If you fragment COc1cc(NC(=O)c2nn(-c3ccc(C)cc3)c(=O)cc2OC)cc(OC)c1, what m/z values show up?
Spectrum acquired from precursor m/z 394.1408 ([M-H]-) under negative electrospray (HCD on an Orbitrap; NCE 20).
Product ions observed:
strong (>30%): 215.0825 [C12H11N2O2-]
medium (5-30%): 50.0031 82.0293 394.1431
weak (<5%): 40.0188
